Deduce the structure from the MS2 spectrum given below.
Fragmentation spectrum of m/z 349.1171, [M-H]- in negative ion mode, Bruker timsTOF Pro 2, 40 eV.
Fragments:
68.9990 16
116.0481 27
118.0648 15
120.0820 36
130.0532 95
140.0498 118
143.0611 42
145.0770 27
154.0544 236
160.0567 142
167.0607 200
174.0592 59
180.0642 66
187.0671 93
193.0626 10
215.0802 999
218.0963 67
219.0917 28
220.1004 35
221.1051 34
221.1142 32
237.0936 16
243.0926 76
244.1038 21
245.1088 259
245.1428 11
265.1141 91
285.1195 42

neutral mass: 350.1242
fragments: 265.1141 C17H14FN2-; 245.1088 C17H13N2-; 243.0926 C17H11N2-; 215.0802 C10H10F3N2-; 187.0671 C11H8FN2-; 160.0567 C10H7FN-; 140.0498 C10H6N-; 130.0532 C8H6N2-
formula: C18H17F3N2O2
rdbe: 10
name: 3-({[2-(2,2,2-trifluoroethyl)-2,3-dihydro-1H-isoindol-5-yl]amino}methyl)benzoic acid
smiles: O=C(O)c1cccc(CNc2ccc3c(c2)CN(CC(F)(F)F)C3)c1
